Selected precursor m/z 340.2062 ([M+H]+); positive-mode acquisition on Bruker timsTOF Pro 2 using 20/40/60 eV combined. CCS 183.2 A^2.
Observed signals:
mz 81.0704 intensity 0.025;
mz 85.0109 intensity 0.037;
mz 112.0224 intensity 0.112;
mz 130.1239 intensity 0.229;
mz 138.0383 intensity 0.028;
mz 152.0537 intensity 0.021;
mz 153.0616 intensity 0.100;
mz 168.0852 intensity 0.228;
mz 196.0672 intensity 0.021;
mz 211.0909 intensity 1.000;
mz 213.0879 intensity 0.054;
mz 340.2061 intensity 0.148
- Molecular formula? C17H29N3O2S
- Contained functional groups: alcohol, urea, thiazole
- SMILES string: CN(CC1CCCC1O)C(=O)NCCc1csc(C(C)(C)C)n1
